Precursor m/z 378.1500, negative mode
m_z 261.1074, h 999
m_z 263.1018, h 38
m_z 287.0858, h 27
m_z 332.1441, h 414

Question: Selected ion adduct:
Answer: [M+HCOO]-
Question: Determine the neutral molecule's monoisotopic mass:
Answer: 333.1511
Question: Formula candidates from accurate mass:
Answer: C17H23N3O2S (+2.1 ppm), C14H22ClF2N5 (-4.2 ppm), C22H23NS (-10.0 ppm); 47 CHNOPSFCl formulas within 10 ppm
Question: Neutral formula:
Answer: C17H23N3O2S
Question: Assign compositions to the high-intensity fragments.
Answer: 332.1441 C17H22N3O2S-; 261.1074 C14H17N2OS-
Question: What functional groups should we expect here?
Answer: amide, urea, benzene ring, thiophene
Question: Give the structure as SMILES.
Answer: CCNC(=O)NC(C)(C)C(=O)NCCc1csc2ccccc12
Question: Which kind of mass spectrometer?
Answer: Bruker timsTOF Pro 2
Question: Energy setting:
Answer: 20 eV
Question: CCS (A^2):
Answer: 191.9
